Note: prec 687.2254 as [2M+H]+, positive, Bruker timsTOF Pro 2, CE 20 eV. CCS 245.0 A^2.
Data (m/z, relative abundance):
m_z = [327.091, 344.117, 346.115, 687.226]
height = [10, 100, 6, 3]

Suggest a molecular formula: C18H18ClN3O2
Identify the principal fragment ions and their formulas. 344.117 C18H19ClN3O2+
